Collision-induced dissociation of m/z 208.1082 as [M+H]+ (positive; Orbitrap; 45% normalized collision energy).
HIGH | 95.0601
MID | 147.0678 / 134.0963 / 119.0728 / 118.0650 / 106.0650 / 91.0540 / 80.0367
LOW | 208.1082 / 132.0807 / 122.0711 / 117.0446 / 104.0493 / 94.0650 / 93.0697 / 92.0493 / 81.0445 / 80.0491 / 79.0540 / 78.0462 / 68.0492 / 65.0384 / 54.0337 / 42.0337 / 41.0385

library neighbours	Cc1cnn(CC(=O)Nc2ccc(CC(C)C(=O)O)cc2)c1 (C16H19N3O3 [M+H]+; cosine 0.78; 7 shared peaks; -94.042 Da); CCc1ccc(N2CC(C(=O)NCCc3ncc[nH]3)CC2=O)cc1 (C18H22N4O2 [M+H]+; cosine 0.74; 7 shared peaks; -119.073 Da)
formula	C10H13N3O2
rdbe	6
smiles	CN(C)c1cc(C(=O)O)nnc1C1CC1
